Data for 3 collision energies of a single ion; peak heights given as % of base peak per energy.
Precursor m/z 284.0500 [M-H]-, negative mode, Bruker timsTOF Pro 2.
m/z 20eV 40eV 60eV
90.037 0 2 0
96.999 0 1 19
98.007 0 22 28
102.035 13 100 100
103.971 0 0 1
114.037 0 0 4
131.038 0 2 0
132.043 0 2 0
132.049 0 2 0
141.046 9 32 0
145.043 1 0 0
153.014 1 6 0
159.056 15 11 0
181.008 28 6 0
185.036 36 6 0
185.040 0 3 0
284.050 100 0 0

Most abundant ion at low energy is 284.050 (C14H10N3O2S-); at high energy it is 102.035 (C7H4N-).
FRAGMENTS	185.036 C10H5N2O2-; 181.008 C7H5N2O2S-; 159.056 C9H7N2O-; 141.046 C9H5N2-; 102.035 C7H4N-; 98.007 C4H4NS-; 96.999 C4H3NS-
FORMULA	C14H11N3O2S
SMILES	N#Cc1ccc(C(=O)NCC(=O)Nc2ccsc2)cc1
NAME	2-[(4-cyanophenyl)formamido]-N-(thiophen-3-yl)acetamide
